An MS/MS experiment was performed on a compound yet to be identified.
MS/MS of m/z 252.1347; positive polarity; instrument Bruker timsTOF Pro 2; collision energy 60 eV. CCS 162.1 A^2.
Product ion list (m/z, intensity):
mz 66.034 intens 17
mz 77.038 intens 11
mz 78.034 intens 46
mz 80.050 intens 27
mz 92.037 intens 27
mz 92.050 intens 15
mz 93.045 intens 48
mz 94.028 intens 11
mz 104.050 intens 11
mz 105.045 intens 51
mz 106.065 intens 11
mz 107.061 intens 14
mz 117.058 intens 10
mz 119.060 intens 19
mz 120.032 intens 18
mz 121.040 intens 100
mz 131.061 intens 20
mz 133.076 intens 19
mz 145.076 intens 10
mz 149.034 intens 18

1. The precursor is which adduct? [M+H]+
2. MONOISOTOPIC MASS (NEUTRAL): 251.1270
3. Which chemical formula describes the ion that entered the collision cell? C12H18N3O3+
4. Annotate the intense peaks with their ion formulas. 121.040 C6H5N2O+, 105.045 C6H5N2+, 93.045 C5H5N2+, 80.050 C5H6N+, 78.034 C5H4N+
5. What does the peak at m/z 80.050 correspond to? C5H6N+
6. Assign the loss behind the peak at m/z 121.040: C6H13NO2
7. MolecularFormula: C12H17N3O3
8. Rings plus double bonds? 6
9. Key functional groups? amide; methoxy; aniline nitrogen; pyridine
10. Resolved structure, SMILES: COc1ncc(NCC2(C)COC2)cc1C(N)=O
11. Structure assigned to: 2-methoxy-5-{[(3-methyloxetan-3-yl)methyl]amino}pyridine-3-carboxamide
